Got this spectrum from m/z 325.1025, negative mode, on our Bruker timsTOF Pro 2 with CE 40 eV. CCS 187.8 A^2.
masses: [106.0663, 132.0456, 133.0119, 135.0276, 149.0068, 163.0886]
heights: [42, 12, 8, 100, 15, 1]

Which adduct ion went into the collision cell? [M-H]-
What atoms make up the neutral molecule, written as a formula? C18H18N2O2S
What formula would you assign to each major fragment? 149.0068 C8H5OS-, 135.0276 C8H7S-, 133.0119 C8H5S-, 132.0456 C8H6NO-, 106.0663 C7H8N-
Detected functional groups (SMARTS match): amide, thioether, benzene ring
What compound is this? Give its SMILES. CNC(=O)Cc1ccccc1NC(=O)C1CSc2ccccc21
What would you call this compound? N-{2-[(methylcarbamoyl)methyl]phenyl}-2,3-dihydro-1-benzothiophene-3-carboxamide
